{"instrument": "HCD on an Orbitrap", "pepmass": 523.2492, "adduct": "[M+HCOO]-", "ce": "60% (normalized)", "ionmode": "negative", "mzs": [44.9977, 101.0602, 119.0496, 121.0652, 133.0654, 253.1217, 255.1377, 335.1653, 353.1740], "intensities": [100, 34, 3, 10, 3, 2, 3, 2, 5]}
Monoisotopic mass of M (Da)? 478.2531. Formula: C27H36F2O5. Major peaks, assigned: 255.1377 C17H19O2-, 121.0652 C8H9O-, 101.0602 C5H9O2-, 44.9977 CHO2-. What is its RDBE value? 9. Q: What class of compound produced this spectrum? Pregnane steroids. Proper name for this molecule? diflucortolone valerate. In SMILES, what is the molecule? C(CC)CC(=O)OCC(=O)C1C(C)CC2C3CC(F)C4=CC(=O)C=CC4(C)C3(F)C(O)CC21C.
